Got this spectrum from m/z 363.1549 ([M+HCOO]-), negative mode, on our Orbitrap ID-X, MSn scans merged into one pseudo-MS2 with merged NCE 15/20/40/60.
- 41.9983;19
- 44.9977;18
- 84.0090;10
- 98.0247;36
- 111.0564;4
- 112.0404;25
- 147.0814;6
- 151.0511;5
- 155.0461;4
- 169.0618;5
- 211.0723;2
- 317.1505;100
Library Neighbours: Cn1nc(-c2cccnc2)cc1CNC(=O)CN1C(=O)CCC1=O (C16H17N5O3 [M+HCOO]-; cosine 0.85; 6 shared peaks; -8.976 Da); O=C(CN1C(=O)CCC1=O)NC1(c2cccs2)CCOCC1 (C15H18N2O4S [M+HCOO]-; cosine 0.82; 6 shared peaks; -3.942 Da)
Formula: C17H22N2O4
Precursor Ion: C18H23N2O6-
Fragments: 317.1505 C17H21N2O4-, 112.0404 C5H6NO2-, 98.0247 C4H4NO2-
Diagnostic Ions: 41.9983 = cyanate
Smiles: CC(O)(CCc1ccccc1)CNC(=O)CN1C(=O)CCC1=O
